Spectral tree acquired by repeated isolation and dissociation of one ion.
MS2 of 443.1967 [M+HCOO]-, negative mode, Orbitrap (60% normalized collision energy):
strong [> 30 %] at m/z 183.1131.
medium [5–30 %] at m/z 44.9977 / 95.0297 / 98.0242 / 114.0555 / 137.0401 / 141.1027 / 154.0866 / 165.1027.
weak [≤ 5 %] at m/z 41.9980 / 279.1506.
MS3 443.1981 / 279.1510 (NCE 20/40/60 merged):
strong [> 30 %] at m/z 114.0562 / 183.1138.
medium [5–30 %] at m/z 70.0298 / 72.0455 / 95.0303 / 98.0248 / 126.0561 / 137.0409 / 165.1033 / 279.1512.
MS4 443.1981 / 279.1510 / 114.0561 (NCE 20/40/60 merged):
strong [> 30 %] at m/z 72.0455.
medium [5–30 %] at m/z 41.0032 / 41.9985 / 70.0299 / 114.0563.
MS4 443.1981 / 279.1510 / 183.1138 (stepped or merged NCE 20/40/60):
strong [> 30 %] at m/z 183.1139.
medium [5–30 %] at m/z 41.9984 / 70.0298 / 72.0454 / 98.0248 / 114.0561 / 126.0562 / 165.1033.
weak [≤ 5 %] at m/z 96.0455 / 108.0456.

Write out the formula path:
C24H28FN2O5-, minus C9H8O3 gives C15H20FN2O2-, minus C10H12FN gives C5H8NO2-
C24H28FN2O5-, minus C9H8O3 gives C15H20FN2O2-, minus C6H5F gives C9H15N2O2-
Assigned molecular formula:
C23H27FN2O3
Canonical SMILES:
CC(O)(CNC(=O)C1CCCN(C(=O)Cc2ccccc2)C1)c1ccc(F)cc1
